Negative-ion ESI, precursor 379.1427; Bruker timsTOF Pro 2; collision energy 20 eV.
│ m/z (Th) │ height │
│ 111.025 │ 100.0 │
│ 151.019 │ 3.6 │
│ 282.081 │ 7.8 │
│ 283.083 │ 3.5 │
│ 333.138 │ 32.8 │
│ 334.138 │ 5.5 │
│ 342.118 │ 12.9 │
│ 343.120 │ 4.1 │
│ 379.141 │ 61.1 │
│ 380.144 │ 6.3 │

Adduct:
[M+HCOO]-
Elemental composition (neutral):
C16H19FN4O3
Fragment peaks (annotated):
333.138 C16H18FN4O3-, 111.025 C6H4FO-
Which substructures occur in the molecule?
amide, alcohol, benzene ring, piperidine, aryl fluoride
Connectivity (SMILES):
O=C(COc1cccc(F)c1)N1CCCC(O)(Cn2ccnn2)C1
Proper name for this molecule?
2-(3-fluorophenoxy)-1-{3-hydroxy-3-[(1H-1,2,3-triazol-1-yl)methyl]piperidin-1-yl}ethan-1-one
